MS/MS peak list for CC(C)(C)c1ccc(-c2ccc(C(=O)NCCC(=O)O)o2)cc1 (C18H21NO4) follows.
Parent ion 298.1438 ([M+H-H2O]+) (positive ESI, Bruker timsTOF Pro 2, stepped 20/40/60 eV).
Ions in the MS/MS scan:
298.145 17
256.132 3
227.107 100
171.118 48
156.094 25
155.087 2
141.070 12
CCS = 179.8
